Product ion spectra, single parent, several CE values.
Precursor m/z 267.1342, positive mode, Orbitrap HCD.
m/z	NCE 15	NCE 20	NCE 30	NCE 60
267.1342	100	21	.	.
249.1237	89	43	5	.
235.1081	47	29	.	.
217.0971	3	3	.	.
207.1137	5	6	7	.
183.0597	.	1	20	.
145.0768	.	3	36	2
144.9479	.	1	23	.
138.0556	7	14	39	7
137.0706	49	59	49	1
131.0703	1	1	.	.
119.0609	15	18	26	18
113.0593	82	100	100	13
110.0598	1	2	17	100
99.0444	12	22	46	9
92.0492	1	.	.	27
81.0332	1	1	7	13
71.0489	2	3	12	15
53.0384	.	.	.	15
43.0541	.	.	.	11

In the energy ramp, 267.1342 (C13H19N2O4+) starts as the base peak and 110.0598 (C6H8NO+) ends as it.
Adduct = [M+H]+
Fragments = 249.1237 C13H17N2O3+; 235.1081 C12H15N2O3+; 145.0768 C9H9N2+; 138.0556 C7H8NO2+; 137.0706 C7H9N2O+; 119.0609 C7H7N2+; 113.0593 C6H9O2+; 110.0598 C6H8NO+
Formula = C13H18N2O4
Smiles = COCC(C)(CC(=O)O)NC(=O)c1cccc(C)n1
